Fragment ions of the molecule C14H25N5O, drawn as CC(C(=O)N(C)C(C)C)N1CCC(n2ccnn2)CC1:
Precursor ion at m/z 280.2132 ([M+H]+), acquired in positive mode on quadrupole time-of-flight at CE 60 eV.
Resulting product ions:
96.0812 100
110.0971 36
82.0651 18
68.0499 15
69.0579 14
94.0658 11
111.1046 8
83.0727 5
112.1128 4
80.0500 4
86.0971 4
72.0809 4
100.1108 3
79.0542 3
CCS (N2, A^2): 170.0
